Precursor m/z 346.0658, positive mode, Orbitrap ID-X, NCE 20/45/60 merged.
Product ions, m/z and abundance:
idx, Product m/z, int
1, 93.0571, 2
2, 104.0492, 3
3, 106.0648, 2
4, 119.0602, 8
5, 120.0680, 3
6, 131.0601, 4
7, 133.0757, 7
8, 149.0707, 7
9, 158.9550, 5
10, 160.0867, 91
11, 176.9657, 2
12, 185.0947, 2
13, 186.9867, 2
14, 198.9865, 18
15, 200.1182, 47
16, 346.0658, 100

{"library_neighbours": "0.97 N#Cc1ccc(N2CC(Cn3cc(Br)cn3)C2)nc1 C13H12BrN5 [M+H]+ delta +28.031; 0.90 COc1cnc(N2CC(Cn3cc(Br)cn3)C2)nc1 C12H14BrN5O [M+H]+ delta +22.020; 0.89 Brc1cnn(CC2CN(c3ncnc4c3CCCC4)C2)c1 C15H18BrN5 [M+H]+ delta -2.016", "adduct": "[M+H]+", "formula": "C15H16BrN5", "precursor_ion": "C15H17BrN5+", "fragments": "200.1182 C12H14N3+, 198.9865 C7H8BrN2+, 160.0867 C9H10N3+", "smiles": "Cc1cc(C)c(C#N)c(N2CC(Cn3cc(Br)cn3)C2)n1", "name": "2-{3-[(4-bromo-1H-pyrazol-1-yl)methyl]azetidin-1-yl}-4,6-dimethylpyridine-3-carbonitrile"}
